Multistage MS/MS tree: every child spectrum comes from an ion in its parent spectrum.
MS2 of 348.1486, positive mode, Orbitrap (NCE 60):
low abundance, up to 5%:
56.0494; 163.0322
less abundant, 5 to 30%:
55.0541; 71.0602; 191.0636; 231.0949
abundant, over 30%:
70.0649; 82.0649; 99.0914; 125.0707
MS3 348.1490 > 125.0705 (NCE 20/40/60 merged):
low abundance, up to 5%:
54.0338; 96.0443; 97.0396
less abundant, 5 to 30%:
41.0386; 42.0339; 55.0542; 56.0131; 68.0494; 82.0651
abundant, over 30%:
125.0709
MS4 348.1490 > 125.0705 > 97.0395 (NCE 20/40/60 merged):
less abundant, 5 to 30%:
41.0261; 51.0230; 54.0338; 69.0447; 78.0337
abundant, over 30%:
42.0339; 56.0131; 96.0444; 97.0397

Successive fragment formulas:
C16H22N5O2S+ -(C10H13N3OS)-> C6H9N2O+ -(C2H4)-> C4H5N2O+
ADDUCT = [M+H]+
FORMULA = C16H21N5O2S
SMILES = N#Cc1c(NC(=O)CN2CCC(NC(N)=O)C2)sc2c1CCCC2
